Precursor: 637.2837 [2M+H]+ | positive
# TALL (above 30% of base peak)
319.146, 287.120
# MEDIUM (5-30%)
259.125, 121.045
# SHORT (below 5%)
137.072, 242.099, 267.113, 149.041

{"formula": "C17H19FN2O3", "groups": "amide; methoxy; benzene ring; pyridine; aryl fluoride", "smiles": "COC(C)(C(=O)NCc1cc(C)[nH]c(=O)c1)c1ccccc1F", "instrument": "Bruker timsTOF Pro 2", "collision_energy": "stepped 20/40/60 eV", "ccs": "237.3"}
